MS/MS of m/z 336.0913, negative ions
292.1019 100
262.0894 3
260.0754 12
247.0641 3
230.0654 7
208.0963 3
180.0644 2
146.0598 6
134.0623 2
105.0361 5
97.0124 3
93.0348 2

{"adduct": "[M-H]-", "formula": "C16H19NO5S", "name": "5-({3-[5-(methoxymethyl)furan-2-yl]morpholin-4-yl}methyl)thiophene-2-carboxylic acid", "smiles": "COCc1ccc(C2COCCN2Cc2ccc(C(=O)O)s2)o1", "instrument": "Bruker timsTOF Pro 2", "collision_energy": "20/40/60 eV combined", "ccs": "187.2"}
